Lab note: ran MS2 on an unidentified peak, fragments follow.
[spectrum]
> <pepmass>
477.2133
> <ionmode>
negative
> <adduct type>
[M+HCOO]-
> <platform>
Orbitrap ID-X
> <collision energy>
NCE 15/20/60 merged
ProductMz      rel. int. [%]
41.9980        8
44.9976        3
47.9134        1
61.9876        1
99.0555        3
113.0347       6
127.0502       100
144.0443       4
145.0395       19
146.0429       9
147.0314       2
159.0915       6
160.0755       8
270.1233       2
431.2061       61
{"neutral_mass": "432.2161", "fragments": "431.2061 C25H27N4O3-; 127.0502 C5H7N2O2-; 41.9980 CNO-", "neutral_losses": "CH2O2 (formic acid from the adduct) to 431.2061", "formula": "C25H28N4O3", "smiles": "O=C(NC(CC)C(=O)NCCc1c[nH]c2ccccc12)c1cc2cc(OC)ccc2n1C"}
